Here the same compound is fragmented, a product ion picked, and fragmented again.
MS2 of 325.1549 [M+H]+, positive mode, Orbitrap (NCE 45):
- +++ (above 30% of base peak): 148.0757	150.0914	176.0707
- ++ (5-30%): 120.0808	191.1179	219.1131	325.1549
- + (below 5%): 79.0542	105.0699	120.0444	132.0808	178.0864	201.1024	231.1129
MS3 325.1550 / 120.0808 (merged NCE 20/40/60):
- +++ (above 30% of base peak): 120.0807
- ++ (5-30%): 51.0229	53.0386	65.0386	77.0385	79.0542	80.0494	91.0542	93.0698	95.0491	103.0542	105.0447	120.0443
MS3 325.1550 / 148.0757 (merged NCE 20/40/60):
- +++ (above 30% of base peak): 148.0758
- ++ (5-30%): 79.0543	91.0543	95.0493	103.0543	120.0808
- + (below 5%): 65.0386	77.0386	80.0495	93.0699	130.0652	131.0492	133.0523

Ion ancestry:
C19H21N2O3+, minus C11H11NO3 gives C8H10N+
C19H21N2O3+, minus C10H11NO2 gives C9H10NO+
Anyone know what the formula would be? C19H20N2O3. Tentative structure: O=C(c1cc(=O)[nH]c2c1CCCC2)N1CCOc2ccccc2C1.
